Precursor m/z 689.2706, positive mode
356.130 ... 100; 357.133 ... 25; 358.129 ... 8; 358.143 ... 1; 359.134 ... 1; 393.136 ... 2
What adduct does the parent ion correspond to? [2M+Na]+
Molecular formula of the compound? C18H23NO3S
Label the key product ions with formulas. 356.130 C18H23NNaO3S+
MS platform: Bruker timsTOF Pro 2
CE: 40 eV
Collision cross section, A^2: 260.4
